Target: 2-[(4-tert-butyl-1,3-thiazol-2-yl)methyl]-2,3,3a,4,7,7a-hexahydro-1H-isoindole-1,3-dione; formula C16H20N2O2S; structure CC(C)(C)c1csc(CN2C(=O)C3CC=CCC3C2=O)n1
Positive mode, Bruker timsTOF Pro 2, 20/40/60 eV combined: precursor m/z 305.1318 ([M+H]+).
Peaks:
| m/z | rel. int. | ion |
|---|---|---|
| 77.039 | 5 | C6H5+ |
| 79.054 | 6 | C6H7+ |
| 93.070 | 6 | C7H9+ |
| 99.026 | 16 |  |
| 113.042 | 18 |  |
| 154.069 | 48 | C8H12NS+ |
| 251.085 | 7 | C12H15N2O2S+ |
| 305.132 | 100 | C16H21N2O2S+ |
CCS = 168.7
